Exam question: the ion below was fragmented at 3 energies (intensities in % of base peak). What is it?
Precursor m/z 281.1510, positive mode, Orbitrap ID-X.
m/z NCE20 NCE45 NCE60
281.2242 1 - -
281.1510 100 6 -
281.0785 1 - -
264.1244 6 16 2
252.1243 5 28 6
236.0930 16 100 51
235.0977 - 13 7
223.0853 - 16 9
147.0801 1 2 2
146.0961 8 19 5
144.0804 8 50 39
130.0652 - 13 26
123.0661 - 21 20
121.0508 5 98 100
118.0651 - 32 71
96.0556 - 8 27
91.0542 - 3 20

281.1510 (C15H17N6+) rules the low-energy spectrum, and 121.0508 (C5H5N4+) rules the high-energy one.
Question: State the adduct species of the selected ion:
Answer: [M+H]+
Question: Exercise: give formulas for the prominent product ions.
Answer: 264.1244 C15H14N5+, 252.1243 C14H14N5+, 236.0930 C13H10N5+, 235.0977 C14H11N4+, 223.0853 C12H9N5+, 146.0961 C10H12N+, 144.0804 C10H10N+, 130.0652 C9H8N+
Question: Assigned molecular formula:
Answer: C15H16N6
Question: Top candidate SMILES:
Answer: NCCC1CN(c2ncnc3[nH]ncc23)c2ccccc21
